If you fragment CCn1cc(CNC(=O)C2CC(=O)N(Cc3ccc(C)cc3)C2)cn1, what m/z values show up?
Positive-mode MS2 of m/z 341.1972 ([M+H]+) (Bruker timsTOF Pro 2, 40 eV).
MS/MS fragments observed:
30-100%: 105.0703 [C8H9+],109.0765 [C6H9N2+] | 5-30%: 77.0390 [C6H5+],79.0549 [C6H7+],81.0452 [C4H5N2+],97.0762 [C5H9N2+] | 0-5%: 103.0546 [C8H7+]
